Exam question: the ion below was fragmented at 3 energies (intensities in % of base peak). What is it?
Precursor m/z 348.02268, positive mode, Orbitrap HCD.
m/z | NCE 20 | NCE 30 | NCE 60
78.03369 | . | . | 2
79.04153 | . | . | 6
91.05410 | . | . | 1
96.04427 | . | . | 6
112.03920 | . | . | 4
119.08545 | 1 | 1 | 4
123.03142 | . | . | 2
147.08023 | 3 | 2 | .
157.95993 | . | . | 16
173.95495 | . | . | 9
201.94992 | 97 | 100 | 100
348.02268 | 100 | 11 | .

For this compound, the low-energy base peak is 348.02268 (C16H15BrNO3+) and the high-energy base peak is 201.94992 (C6H5BrNO2+).
ADDUCT	[M+H]+
FRAGMENTS	201.94992 C6H5BrNO2+; 157.95993 C5H5BrN+
FORMULA	C16H14BrNO3
SMILES	Cc1ccc(C(=O)C(C)OC(=O)c2ccc(Br)cn2)cc1
NAME	1-(4-methylphenyl)-1-oxopropan-2-yl 5-bromopyridine-2-carboxylate
